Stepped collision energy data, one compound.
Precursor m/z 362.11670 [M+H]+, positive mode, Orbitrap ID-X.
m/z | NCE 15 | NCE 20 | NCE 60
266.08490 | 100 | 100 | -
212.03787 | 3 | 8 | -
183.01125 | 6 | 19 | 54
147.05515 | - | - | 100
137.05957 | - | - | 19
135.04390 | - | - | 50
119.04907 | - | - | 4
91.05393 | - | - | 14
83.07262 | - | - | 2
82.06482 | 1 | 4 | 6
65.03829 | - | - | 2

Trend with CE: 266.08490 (C13H16NO3S+) dominant early, 147.05515 (C8H7N2O+) dominant late.
FRAGMENTS: 266.08490 C13H16NO3S+; 183.01125 C8H7O3S+; 147.05515 C8H7N2O+; 91.05393 C7H7+
FORMULA: C17H19N3O4S
SMILES: O=S(=O)(c1ccc2c(c1)CCO2)N1CCCC(Oc2cccnn2)C1
